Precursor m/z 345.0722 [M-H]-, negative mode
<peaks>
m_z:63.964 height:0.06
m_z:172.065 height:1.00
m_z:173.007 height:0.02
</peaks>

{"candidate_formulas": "C17H15FN2O3S (+2.1 ppm), C14H22ClF3S2 (-2.5 ppm), C20H11F5 (+4.0 ppm); 114 CHNOPSFCl formulas within 10 ppm", "formula": "C17H15FN2O3S", "fragments": "172.065 C10H8N2O-; 63.964 O2S-", "groups": "sulfone, benzene ring, aryl fluoride", "smiles": "Cc1cccc(-c2noc(CS(=O)(=O)Cc3ccc(F)cc3)n2)c1", "name": "5-{[(4-fluorophenyl)methanesulfonyl]methyl}-3-(3-methylphenyl)-1,2,4-oxadiazole", "instrument": "Bruker timsTOF Pro 2", "collision_energy": "40 eV", "ccs": "181.8"}
